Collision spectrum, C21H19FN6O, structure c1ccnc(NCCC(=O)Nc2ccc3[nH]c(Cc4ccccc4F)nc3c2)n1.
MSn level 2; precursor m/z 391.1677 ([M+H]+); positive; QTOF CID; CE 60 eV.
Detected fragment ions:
# Abundant (> 30 %)
108.056
# Less abundant (5–30 %)
109.045, 133.064, 146.072, 241.101, 242.110, 296.118
# Low abundance (≤ 5 %)
79.029, 81.045, 96.056, 206.084, 225.083, 254.111, 278.110
Collision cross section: 203.6
